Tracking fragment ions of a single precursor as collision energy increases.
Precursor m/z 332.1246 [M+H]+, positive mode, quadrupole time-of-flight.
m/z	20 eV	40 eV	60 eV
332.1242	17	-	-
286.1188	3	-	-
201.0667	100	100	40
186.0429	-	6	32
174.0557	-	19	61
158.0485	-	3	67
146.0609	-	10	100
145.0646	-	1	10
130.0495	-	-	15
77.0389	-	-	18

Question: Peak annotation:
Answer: 201.0667 C11H9N2O2+, 186.0429 C10H6N2O2+, 158.0485 C9H6N2O+, 130.0495 C5H8NO3+, 77.0389 C6H5+
Question: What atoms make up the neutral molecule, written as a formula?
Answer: C16H17N3O5
Question: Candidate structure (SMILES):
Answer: COc1ccc(-c2n[nH]cc2C(=O)N2CCOC(C(=O)O)C2)cc1
Question: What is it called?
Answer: 4-[3-(4-methoxyphenyl)-1H-pyrazole-4-carbonyl]morpholine-2-carboxylic acid
